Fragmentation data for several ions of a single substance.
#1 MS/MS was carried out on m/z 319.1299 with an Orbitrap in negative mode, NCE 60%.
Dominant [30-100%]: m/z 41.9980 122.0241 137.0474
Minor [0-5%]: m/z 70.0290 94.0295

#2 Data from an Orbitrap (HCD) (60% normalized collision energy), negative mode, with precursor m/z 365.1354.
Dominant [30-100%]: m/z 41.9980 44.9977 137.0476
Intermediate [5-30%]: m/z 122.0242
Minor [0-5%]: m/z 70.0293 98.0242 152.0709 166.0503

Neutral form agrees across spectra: 320.1372 from 319.1299 as [M-H]-; 320.1372 from 365.1354 as [M+HCOO]-.
What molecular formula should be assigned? C16H20N2O5
Annotate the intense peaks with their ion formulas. from the [M-H]- precursor, 122.0241 C6H4NO2-; 41.9980 CNO-
Can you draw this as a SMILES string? c1(NC(=O)NCC(C)(O)c2ccco2)cccc(OC)c1OC
